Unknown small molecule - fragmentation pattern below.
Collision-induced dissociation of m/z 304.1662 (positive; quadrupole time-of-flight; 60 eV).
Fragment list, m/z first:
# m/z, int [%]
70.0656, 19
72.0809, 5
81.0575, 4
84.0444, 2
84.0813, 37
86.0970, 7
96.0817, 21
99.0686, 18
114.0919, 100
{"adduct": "[M+H]+", "formula": "C16H21N3O3", "smiles": "COc1cc(-c2noc(CN3CCOC(C)C3)n2)ccc1C", "name": "4-{[3-(3-methoxy-4-methylphenyl)-1,2,4-oxadiazol-5-yl]methyl}-2-methylmorpholine"}
